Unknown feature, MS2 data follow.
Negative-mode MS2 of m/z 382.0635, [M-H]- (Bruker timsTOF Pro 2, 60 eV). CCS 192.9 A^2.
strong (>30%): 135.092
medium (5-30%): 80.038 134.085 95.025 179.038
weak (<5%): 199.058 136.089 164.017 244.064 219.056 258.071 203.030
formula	C16H18ClN3O4S
groups	carboxylic acid, aniline nitrogen, sulfonamide, benzene ring, imidazole, aryl chloride
smiles	CC1CCCc2nc(S(=O)(=O)N(C)c3cc(Cl)ccc3C(=O)O)cn21
